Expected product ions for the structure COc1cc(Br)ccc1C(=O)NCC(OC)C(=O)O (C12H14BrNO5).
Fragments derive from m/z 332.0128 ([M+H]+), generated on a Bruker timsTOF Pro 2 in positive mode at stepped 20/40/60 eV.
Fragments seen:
low, up to 5%	332.012	197.931	286.008
mid, 5 to 30%	169.937	154.950
high, over 30%	212.955
